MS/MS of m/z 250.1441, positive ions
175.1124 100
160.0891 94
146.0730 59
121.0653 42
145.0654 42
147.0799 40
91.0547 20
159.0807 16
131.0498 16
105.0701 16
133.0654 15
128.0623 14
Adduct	[M+H]+
Neutral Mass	249.1365
Formula	C14H19NO3
Diagnostic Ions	91.0547 = benzyl/tropylium
Groups	amide; alcohol; methoxy; benzene ring
Smiles	COc1ccc2c(c1)CCCC2CNC(=O)CO
Instrument	Bruker timsTOF Pro 2
Collision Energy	40 eV
Ccs	155.6
